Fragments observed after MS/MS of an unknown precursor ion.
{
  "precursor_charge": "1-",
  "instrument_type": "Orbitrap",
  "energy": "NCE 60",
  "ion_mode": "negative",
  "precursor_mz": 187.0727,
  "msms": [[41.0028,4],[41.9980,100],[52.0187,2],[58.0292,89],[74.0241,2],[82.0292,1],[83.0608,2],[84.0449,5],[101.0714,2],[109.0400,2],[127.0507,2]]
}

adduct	[M-H]-
formula	C7H12N2O4
np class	Amino acids and Peptides > Small peptides
groups	carboxylic acid, amide
smiles	CC(=O)NC(CCC(N)=O)C(=O)O
name	N-Acetyl-L-glutamine
